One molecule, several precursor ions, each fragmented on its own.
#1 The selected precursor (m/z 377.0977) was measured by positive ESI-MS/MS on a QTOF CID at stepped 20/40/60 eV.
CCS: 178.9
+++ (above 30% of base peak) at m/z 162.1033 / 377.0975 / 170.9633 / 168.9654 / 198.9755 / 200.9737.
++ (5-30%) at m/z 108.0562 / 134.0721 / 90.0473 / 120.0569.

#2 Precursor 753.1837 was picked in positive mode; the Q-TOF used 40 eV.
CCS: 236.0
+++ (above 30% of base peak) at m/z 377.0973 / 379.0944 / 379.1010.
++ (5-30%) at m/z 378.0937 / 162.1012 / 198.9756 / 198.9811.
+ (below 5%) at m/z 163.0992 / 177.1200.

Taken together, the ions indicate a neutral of 376.0904 from 377.0977 as [M+H]+, 376.0882 from 753.1837 as [2M+H]+.
{"formula": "C17H21BrN4O", "fragments": "from the [M+H]+ precursor, 198.9755 C8H8BrO+, 168.9654 C7H6Br+, 162.1033 C9H12N3+, 134.0721 C7H8N3+, 108.0562 C5H6N3+", "smiles": "COc1ccc(Br)cc1CNC1CCCN(c2cccnn2)C1"}
